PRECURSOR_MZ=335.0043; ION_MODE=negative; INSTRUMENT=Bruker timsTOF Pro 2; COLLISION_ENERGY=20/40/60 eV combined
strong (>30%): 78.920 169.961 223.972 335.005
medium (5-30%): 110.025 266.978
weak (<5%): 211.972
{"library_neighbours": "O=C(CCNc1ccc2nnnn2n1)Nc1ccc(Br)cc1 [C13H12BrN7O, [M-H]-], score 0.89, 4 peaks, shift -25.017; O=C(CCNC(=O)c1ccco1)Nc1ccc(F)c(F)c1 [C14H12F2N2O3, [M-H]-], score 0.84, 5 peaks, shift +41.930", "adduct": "[M-H]-", "formula": "C14H13BrN2O3", "smiles": "N(CCC(=O)Nc1cccc(Br)c1)C(=O)c1ccco1"}
